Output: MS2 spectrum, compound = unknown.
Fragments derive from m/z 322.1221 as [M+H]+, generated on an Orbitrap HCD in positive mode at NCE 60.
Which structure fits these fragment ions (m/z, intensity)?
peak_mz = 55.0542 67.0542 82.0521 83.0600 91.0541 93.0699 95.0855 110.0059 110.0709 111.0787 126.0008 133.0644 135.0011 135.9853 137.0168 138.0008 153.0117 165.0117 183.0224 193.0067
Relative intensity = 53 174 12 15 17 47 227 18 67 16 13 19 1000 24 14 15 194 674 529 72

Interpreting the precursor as [M+H]+ gives M = 322.1221 - 1.0073, i.e. 321.1148 Da.
27 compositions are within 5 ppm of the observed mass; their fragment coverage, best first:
C15H19N3O3S +0.3 ppm, 98%
C9H20N7O2PS +3.6 ppm, 96%
C14H21ClFNO4 +1.6 ppm, 77%
Result: C15H19N3O3S explains the most MS/MS signal at +0.3 ppm, RDBE 8.
Annotated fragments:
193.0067 C8H5N2O2S+, loss of C7H15NO
165.0117 C7H5N2OS+, loss of C8H15NO2
153.0117 C6H5N2OS+, loss of C9H15NO2
135.0011 C6H3N2S+, loss of C9H17NO3
95.0855 C7H11+, loss of C8H9N3O3S
67.0542 C5H7+, loss of C10H13N3O3S
55.0542 C4H7+, loss of C11H13N3O3S
Substructure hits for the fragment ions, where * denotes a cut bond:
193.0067 *C(=O)Cn1cnc2sccc2c1=O
165.0117 *Cn1cnc2sccc2c1=O
153.0117 *n1cnc2sccc2c1=O
95.0855 *CC1(*)CCCCC1
Result: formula C15H19N3O3S, SMILES c12ccsc1ncn(CC(=O)NCC1(O)CCCCC1)c2=O
